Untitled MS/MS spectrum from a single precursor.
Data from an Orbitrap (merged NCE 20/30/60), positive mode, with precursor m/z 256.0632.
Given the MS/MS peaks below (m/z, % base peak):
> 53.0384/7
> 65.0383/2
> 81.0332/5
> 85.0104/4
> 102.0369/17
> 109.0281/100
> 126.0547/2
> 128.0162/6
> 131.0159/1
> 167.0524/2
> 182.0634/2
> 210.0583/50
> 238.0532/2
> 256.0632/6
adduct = [M+H]+
formula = C11H13NO4S
smiles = Cc1ccoc1C(=O)NC1(C(=O)O)CCSC1
